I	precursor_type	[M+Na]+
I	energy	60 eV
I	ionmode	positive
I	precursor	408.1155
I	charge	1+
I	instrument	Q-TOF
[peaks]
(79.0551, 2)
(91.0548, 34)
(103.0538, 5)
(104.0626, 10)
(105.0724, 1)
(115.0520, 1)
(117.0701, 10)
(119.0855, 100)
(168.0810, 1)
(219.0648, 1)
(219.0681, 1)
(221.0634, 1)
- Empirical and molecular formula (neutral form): C20H20FN3O2S
- Canonical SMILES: Cc1ccc(C)c(CS(=O)(=O)c2nnc(-c3ccccc3F)n2C2CC2)c1
- Name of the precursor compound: 4-cyclopropyl-3-[(2,5-dimethylphenyl)methanesulfonyl]-5-(2-fluorophenyl)-4H-1,2,4-triazole
